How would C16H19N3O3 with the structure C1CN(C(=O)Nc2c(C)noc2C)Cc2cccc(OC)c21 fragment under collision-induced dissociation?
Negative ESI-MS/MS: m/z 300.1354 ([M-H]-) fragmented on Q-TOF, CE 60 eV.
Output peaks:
109.040 6 C5H5N2O-
119.051 11 C8H7O-
123.020 4 C5H3N2O2-
131.037 25 C8H5NO-
132.045 87 C8H6NO-
144.046 100 C9H6NO-
146.062 58 C9H8NO-
157.053 3 C10H7NO-
CCS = 178.3
